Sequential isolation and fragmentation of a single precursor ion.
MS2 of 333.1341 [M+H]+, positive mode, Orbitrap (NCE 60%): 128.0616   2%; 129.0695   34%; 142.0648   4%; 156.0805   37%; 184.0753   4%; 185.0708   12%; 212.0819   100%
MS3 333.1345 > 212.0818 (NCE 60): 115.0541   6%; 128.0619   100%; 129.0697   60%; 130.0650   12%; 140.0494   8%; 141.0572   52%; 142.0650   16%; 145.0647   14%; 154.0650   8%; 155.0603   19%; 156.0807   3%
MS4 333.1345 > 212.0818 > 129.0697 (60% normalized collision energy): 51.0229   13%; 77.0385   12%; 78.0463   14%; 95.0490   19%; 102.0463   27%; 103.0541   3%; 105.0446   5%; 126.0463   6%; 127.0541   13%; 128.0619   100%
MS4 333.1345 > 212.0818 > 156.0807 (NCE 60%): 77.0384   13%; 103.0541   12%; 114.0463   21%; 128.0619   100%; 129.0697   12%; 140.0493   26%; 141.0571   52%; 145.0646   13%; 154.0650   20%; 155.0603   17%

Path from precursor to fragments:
C19H17N4O2+ -(C7H7NO)-> C12H10N3O+ -(CN2O)-> C11H10N+
formula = C19H16N4O2
name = 2-{8-METHYL-3-OXO-2H,3H,5H-PYRAZOLO[4,3-C]QUINOLIN-2-YL}-N-PHENYLACETAMIDE
smiles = Cc1ccc2ncc3c(=O)n(CC(=O)Nc4ccccc4)[nH]c3c2c1
